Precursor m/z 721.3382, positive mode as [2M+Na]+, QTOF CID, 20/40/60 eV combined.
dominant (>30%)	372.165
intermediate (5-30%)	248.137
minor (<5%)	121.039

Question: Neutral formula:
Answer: C16H23N5O4
Question: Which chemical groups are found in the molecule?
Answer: urea
Question: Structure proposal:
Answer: Cc1conc1NC(=O)NC(c1nc(C(C)C)no1)C1CCOCC1
